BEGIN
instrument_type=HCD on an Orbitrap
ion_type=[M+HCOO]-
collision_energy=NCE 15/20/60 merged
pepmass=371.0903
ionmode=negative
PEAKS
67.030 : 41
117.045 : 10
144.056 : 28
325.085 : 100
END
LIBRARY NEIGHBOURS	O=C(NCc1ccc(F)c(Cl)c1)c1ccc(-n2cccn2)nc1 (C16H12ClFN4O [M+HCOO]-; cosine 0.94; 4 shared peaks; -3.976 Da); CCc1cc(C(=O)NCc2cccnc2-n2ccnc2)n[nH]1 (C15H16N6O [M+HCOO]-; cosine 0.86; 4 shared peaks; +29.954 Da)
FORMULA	C17H15ClN4O
PRECURSOR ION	C18H16ClN4O3-
SMILES	CC(NC(=O)c1ccc(-n2cccn2)nc1)c1ccc(Cl)cc1
